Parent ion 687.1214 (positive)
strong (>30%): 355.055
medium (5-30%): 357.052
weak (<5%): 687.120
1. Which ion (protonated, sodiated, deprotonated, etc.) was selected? [2M+Na]+
2. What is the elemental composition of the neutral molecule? C16H16N2O2S2
3. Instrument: Bruker timsTOF Pro 2
4. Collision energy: 20 eV
5. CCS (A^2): 255.1
